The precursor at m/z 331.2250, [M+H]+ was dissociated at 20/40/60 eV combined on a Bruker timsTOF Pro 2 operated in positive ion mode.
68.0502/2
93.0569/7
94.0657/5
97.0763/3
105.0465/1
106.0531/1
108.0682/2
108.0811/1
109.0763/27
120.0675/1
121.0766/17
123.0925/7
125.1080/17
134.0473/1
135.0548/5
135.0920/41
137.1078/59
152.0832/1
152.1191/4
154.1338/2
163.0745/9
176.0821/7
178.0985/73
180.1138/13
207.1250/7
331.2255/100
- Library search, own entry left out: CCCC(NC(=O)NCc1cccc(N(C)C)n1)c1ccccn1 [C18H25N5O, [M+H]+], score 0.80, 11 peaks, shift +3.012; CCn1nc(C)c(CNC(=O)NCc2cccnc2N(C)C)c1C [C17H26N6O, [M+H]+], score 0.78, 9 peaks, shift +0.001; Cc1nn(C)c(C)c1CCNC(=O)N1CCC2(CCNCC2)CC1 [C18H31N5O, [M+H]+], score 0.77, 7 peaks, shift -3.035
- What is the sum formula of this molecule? C17H26N6O
- What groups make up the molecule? urea, pyridine, pyrazole
- Proper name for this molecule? 1-{[6-(dimethylamino)pyridin-3-yl]methyl}-3-[(1-ethyl-3,5-dimethyl-1H-pyrazol-4-yl)methyl]urea
- Suggested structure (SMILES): c1nc(N(C)C)ccc1CNC(=O)NCc1c(C)nn(CC)c1C
